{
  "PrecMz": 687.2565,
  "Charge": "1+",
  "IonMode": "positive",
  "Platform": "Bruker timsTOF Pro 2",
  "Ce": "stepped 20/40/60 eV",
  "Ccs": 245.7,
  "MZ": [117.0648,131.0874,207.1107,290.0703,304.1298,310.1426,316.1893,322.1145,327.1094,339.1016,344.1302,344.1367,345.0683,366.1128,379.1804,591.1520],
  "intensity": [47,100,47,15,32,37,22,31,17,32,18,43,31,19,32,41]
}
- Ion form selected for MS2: [2M+H]+
- Molecule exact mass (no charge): 343.1242
- Predicted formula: C19H21NO3S
- Annotated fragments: 344.1302 C19H22NO3S+
- Compound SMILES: Cc1ccccc1S(=O)(=O)CC(=O)NC(c1ccccc1)C1CC1
